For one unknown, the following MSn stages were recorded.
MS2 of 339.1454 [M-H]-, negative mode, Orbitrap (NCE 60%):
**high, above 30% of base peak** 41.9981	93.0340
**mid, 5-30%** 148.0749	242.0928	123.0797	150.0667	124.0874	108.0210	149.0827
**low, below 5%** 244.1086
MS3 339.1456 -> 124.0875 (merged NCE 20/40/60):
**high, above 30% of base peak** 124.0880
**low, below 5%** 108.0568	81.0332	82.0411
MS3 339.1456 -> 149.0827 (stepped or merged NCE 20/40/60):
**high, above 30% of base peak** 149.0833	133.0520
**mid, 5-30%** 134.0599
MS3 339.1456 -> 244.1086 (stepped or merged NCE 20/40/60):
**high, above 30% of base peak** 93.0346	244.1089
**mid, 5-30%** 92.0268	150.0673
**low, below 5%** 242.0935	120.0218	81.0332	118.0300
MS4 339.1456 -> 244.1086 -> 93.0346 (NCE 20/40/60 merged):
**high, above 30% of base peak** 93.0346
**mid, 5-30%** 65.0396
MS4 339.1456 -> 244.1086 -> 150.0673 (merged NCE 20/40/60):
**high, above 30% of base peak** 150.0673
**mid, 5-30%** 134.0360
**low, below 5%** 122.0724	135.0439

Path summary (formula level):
C18H19N4O3- -(C12H9NO3)-> C6H10N3-
C18H19N4O3- -(C11H10O3)-> C7H9N4-
C18H19N4O3- -(C5H5NO)-> C13H14N3O2- -(C7H9N3O)-> C6H5O-
C18H19N4O3- -(C5H5NO)-> C13H14N3O2- -(C6H6O)-> C7H8N3O-
Formula: C18H20N4O3
Smiles: C#CCCOc1ccc(C(=O)Nc2c(C(N)=O)n[nH]c2C(C)C)cc1
